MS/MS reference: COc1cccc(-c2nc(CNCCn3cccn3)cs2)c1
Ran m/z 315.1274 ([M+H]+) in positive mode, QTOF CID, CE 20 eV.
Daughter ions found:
#M/Z	int
204.0491	100
315.1285	39
247.0908	14
272.0860	10
CCS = 174.1
